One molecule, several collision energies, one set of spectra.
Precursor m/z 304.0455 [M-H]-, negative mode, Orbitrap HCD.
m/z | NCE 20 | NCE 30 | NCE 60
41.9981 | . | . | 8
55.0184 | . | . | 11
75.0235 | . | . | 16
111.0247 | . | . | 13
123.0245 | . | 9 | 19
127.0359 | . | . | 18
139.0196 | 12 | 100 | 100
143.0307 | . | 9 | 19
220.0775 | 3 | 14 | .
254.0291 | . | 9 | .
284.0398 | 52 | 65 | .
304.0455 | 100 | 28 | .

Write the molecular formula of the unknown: C12H13F2NO4S. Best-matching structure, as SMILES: Cc1cc(F)c(S(=O)(=O)NC(=O)C2(C)COC2)cc1F.
